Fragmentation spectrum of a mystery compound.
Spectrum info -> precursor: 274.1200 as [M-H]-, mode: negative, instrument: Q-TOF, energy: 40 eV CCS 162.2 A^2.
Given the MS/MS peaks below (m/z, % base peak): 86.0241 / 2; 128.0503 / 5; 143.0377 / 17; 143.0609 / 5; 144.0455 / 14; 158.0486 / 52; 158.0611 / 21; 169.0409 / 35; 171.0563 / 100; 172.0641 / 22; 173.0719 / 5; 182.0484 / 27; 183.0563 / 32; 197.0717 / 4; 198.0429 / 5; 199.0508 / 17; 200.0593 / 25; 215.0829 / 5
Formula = C14H17N3O3
Smiles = n1ccc(NCC(O)C(=O)NC)c2cc(OC)ccc12
